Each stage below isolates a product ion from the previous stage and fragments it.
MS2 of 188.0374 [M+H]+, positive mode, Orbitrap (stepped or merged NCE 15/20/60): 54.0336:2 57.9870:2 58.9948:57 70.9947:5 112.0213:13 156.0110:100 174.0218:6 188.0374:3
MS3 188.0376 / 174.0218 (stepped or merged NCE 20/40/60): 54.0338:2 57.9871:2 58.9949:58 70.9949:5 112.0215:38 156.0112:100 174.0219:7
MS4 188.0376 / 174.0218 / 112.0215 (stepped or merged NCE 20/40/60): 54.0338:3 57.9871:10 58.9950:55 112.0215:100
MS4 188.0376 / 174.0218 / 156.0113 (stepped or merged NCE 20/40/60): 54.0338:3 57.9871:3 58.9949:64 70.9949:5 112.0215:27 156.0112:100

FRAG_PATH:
C7H10NO3S+, minus CH2 gives C6H8NO3S+, minus CH2O3 gives C5H6NS+
C7H10NO3S+, minus CH2 gives C6H8NO3S+, minus H2O gives C6H6NO2S+
Q: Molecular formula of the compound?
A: C7H9NO3S
Q: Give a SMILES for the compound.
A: CC(OC)c1ncc(C(=O)O)s1
Q: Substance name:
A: 2-(1-methoxyethyl)-1,3-thiazole-5-carboxylic acid
